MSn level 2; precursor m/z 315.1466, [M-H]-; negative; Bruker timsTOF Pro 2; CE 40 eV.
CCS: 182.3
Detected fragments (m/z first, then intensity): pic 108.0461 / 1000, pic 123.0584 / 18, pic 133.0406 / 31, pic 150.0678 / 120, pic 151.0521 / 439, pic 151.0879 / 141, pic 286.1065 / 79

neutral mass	316.1535
fragments	286.1065 C14H14N4O3-; 151.0879 C8H11N2O-; 151.0521 C7H7N2O2-; 150.0678 C7H8N3O-; 133.0406 C7H5N2O-; 108.0461 C6H6NO-
formula	C16H20N4O3
rdbe	9
smiles	CCc1n[nH]c(=O)c(CNC(=O)c2cc(C)cc(O)n2)c1CC
